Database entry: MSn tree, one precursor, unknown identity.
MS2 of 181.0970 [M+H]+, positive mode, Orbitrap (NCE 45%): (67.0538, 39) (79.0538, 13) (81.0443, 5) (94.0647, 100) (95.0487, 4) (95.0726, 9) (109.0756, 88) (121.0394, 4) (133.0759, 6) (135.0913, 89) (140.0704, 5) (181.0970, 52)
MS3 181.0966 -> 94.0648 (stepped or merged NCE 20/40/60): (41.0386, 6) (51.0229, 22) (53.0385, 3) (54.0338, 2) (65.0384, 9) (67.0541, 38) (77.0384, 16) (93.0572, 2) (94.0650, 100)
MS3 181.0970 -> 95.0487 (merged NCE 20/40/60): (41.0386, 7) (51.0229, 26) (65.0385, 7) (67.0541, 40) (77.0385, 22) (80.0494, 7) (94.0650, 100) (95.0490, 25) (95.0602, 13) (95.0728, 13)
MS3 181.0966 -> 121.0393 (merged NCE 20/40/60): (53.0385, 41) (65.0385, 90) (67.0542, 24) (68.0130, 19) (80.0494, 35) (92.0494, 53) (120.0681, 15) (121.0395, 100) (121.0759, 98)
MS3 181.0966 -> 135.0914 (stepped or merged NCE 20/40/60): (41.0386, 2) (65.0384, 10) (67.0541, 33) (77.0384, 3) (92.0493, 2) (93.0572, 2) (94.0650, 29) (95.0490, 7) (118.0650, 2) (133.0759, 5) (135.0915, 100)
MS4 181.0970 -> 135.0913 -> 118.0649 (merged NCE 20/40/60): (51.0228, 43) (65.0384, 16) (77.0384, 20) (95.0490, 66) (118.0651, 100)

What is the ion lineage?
C9H13N2O2+ -(C3H5NO2)-> C6H8N+
C9H13N2O2+ -(C3H8O)-> C6H5N2O+
C9H13N2O2+ -(CH2O2)-> C8H11N2+ -(H3N)-> C8H8N+
- Which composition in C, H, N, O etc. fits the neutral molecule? C9H12N2O2
- Proposed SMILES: Cc1nc2c([nH]1)CC(C(=O)O)CC2
